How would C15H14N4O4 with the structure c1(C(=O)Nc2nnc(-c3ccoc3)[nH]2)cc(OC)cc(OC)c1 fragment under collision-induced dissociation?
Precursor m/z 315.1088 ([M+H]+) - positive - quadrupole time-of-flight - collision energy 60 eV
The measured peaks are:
77.0388	48
79.0182	25
79.0544	4
92.0260	21
94.0415	14
107.0131	42
107.0496	10
109.0652	6
122.0366	100
137.0601	14
165.0539	4
185.0459	4
239.0567	32
CCS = 177.6
